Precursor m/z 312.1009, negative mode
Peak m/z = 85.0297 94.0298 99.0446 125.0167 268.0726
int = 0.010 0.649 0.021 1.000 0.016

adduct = [M-H]-
neutral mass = 313.1081
candidate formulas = C15H20ClNO4 (+0.3 ppm), C13H22ClF2NOS (+1.0 ppm), C10H16N7O3P (+9.4 ppm); 44 CHNOPSFCl formulas within 10 ppm
formula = C15H20ClNO4
fragments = 125.0167 C7H6Cl-, 94.0298 C5H4NO-
smiles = O=C(Cc1ccc(Cl)cc1)NCC1(OCCO)CCOC1
instrument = Bruker timsTOF Pro 2
collision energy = 40 eV
ccs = 182.7
